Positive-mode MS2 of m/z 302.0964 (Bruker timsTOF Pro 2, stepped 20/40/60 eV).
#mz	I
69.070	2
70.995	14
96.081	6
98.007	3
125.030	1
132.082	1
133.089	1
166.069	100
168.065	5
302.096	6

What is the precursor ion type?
[M+H]+
Which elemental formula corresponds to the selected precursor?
C15H16N3O2S+
Can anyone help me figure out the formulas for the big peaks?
166.069 C9H12NS+, 98.007 C4H4NS+
Peak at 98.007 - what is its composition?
C4H4NS+
Mass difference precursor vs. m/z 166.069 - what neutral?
C6H4N2O2
Which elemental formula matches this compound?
C15H15N3O2S
What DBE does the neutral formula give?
10
Which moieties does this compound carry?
pyridine; thiazole
Assigned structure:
O=c1oc2cccnc2n1Cc1csc(C2CCCC2)n1
